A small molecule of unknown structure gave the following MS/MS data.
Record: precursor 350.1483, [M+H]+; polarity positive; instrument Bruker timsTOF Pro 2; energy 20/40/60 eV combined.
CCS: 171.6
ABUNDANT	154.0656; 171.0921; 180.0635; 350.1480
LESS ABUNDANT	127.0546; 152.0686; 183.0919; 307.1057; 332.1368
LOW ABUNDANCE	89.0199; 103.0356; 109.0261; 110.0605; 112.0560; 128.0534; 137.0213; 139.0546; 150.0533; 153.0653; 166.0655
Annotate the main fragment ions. 183.0919 C12H11N2+; 180.0635 C7H9F3NO+; 171.0921 C11H11N2+; 154.0656 C11H8N+; 152.0686 C6H9F3N+. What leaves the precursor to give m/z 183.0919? C6H8F3NO. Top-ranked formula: C18H18F3N3O. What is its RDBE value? 10. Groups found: amide, tertiary amine, benzene ring, pyridine, pyrrolidine, trifluoromethyl. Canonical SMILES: CN1CC(C(=O)Nc2ncccc2-c2ccccc2)C(C(F)(F)F)C1.
